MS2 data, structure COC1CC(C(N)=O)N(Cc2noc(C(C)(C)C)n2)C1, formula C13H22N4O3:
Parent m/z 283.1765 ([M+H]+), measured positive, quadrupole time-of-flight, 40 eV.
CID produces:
68.0502(10%) / 80.0503(11%) / 95.0608(7%) / 100.0762(100%) / 112.0766(3%) /
122.0719(27%) / 132.0565(12%) / 238.1564(13%)
